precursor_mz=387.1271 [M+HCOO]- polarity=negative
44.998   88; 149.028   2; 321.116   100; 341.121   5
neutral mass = 342.1292
formula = C18H16F2N4O
fragments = 341.121 C18H15F2N4O-; 321.116 C18H14FN4O-
neutral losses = CH2O2 (formic acid from the adduct) to 341.121
smiles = Cn1cc(-c2cc(CNC(=O)Cc3ccc(F)cc3F)ccn2)cn1
instrument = Orbitrap ID-X
collision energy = NCE 20%
